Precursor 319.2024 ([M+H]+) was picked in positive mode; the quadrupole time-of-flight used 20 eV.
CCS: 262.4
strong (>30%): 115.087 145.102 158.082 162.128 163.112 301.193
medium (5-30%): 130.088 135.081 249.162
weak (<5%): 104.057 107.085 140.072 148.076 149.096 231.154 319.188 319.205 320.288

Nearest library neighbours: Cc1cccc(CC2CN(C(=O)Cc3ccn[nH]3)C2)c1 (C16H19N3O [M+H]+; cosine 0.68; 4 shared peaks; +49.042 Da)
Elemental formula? C18H26N2O3
Assigned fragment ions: 301.193 C18H25N2O2+; 162.128 C11H16N+; 145.102 C11H13+
Molecular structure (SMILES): Cc1ccccc1C1CC(NC(=O)C(CO)NC(=O)C(C)C)C1
